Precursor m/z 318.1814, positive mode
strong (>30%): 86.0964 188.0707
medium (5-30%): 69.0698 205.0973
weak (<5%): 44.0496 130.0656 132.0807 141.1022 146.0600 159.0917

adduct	[M+H]+
formula	C17H23N3O3
diagnostic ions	159.0917 = tryptophan immonium, 86.0964 = leucine/isoleucine immonium
smiles	CCC(C)C(N)C(=O)NC(Cc1c[nH]c2ccccc12)C(=O)O
name	isoleucyltryptophan
instrument	Orbitrap ID-X
collision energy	NCE 30
